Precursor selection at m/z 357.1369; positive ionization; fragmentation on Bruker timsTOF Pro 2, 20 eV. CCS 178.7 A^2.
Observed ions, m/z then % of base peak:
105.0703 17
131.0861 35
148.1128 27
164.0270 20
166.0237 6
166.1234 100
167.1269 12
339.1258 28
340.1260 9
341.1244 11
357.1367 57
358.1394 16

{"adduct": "[M+H]+", "formula": "C20H21ClN2O2", "smiles": "Cc1cccc(CC(CO)NC(=O)Cc2c[nH]c3ccc(Cl)cc23)c1"}
